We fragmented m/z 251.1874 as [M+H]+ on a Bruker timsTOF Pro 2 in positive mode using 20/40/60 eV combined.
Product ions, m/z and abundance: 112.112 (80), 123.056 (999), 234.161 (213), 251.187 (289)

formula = C13H22N4O
smiles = Cc1c(C(=O)N2CCCC(C)C2CN)cnn1C
